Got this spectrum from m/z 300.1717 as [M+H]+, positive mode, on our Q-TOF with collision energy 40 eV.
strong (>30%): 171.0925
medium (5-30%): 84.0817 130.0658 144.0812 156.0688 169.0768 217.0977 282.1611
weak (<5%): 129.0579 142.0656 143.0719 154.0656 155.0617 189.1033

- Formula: C17H21N3O2
- Putative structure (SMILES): CN(C)c1cc(C(=O)N2CCCC2CO)nc2ccccc12
- Name: [(2S)-1-[4-(dimethylamino)quinoline-2-carbonyl]pyrrolidin-2-yl]methanol
